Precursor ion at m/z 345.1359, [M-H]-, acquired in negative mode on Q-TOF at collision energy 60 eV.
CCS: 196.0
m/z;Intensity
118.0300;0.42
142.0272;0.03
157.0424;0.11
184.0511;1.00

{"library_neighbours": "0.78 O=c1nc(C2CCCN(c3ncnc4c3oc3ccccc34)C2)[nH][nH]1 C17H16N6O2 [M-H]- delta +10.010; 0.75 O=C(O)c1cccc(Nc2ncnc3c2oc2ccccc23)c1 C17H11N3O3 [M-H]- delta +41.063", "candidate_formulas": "C20H18N4O2 (+0.6 ppm), C14H26ClF3N2S (-7.4 ppm), C8H15F5N10 (+8.8 ppm); 72 CHNOPSFCl formulas within 10 ppm", "formula": "C20H18N4O2", "precursor_ion": "C20H17N4O2-", "fragments": "184.0511 C10H6N3O-", "smiles": "CNC(=O)CC(Nc1ncnc2c1oc1ccccc12)c1ccccc1"}
